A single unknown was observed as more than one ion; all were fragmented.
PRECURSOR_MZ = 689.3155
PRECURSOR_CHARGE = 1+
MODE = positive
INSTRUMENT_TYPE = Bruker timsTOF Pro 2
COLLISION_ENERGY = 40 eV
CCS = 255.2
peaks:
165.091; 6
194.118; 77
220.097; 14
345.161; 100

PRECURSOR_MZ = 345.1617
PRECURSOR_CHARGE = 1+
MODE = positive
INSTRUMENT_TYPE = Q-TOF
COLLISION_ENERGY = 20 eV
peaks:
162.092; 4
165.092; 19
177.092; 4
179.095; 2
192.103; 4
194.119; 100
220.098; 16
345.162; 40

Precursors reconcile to 344.1541 from 689.3155 as [2M+H]+, 344.1544 from 345.1617 as [M+H]+.
Formula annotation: C19H21FN2O3
Peak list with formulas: from the [2M+H]+ precursor, 345.161 C19H22FN2O3+, 220.097 C12H14NO3+, 165.091 C10H13O2+
Report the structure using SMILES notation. COc1cc2c(cc1OC)CN(C(=O)NCc1cccc(F)c1)CC2
Putative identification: N-[(3-fluorophenyl)methyl]-6,7-dimethoxy-1,2,3,4-tetrahydroisoquinoline-2-carboxamide
